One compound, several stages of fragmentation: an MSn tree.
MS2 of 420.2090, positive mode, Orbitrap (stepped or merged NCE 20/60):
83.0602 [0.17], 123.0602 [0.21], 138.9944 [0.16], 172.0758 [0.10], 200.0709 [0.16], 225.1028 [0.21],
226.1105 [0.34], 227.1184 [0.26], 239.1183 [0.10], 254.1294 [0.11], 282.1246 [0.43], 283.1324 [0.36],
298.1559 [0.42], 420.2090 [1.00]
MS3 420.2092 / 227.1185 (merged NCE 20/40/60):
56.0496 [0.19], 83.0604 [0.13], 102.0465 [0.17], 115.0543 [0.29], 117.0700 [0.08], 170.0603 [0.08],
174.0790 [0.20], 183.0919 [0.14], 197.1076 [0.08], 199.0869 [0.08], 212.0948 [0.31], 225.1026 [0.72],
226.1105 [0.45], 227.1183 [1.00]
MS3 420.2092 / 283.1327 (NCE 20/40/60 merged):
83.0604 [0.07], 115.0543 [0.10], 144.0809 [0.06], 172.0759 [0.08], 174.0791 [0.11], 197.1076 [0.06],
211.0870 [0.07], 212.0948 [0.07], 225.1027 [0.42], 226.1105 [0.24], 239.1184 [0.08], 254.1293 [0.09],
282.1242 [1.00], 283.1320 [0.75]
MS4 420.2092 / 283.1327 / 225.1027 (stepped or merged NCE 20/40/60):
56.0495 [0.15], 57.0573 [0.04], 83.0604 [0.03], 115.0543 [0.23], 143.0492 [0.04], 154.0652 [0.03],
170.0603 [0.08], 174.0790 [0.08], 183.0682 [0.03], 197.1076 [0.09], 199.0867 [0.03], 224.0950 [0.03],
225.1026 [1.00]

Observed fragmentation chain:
C25H27FN3O2+, minus C9H10F gives C16H17N3O2+, minus C2H4NO gives C14H13N2O+
{"adduct": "[M+H]+", "formula": "C25H26FN3O2", "class": "Azoles / Imidazoles", "smiles": "COc1cc(C=C2CCCN(C(C)c3ccc(F)cc3)C2=O)ccc1-n1cnc(C)c1"}
